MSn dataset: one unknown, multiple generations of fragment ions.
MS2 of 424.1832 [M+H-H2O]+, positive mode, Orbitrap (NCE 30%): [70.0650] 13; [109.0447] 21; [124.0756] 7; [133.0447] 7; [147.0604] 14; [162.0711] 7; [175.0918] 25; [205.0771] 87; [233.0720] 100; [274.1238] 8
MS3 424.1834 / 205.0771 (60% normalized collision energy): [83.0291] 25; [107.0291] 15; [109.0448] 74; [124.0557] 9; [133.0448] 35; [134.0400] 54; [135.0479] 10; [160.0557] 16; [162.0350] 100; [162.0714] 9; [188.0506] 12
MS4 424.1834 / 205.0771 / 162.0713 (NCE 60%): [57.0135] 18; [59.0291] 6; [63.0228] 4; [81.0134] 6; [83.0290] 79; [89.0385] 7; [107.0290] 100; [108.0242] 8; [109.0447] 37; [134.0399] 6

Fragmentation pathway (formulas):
C24H24F2N3O2+, minus C13H14FNO gives C11H10FN2O+, minus CHNO gives C10H9FN+
formula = C24H25F2N3O3
smiles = Cc1cc(-c2noc(CCC(=O)N3CCCC3CC(O)c3ccc(F)cc3)n2)ccc1F
